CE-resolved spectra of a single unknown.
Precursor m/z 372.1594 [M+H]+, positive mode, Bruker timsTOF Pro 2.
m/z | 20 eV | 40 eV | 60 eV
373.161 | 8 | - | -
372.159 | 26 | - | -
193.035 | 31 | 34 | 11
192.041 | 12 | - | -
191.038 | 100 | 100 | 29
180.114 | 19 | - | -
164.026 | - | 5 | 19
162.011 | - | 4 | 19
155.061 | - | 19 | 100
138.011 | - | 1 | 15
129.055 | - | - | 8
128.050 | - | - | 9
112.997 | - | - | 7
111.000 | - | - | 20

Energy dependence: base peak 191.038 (C10H8ClN2+) at low CE -> 155.061 (C10H7N2+) at high CE.
{"fragments": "191.038 C10H8ClN2+, 180.114 C9H14N3O+, 162.011 C9H5ClN+, 155.061 C10H7N2+, 111.000 C6H4Cl+", "formula": "C19H22ClN5O", "smiles": "Cc1cc(CN2CCN(Cc3cnn(-c4ccc(Cl)cc4)c3)CC2)no1", "name": "1-{[1-(4-chlorophenyl)-1H-pyrazol-4-yl]methyl}-4-[(5-methyl-1,2-oxazol-3-yl)methyl]piperazine"}
